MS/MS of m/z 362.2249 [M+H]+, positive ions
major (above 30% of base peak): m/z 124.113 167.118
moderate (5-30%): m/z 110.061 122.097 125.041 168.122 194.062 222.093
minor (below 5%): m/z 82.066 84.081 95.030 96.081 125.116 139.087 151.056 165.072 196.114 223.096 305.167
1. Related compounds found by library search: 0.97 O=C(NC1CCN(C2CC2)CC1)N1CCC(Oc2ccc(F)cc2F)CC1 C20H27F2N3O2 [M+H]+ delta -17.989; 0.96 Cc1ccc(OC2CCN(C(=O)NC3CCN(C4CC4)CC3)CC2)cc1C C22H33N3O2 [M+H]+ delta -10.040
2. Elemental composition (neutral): C20H28FN3O2
3. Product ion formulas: 222.093 C12H13FNO2+, 194.062 C10H9FNO2+, 167.118 C9H15N2O+, 124.113 C8H14N+, 110.061 C6H8NO+
4. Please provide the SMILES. O=C(NC1CCN(C2CC2)CC1)N1CCC(Oc2ccc(F)cc2)CC1
5. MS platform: Bruker timsTOF Pro 2
6. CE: 40 eV
7. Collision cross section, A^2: 194.0
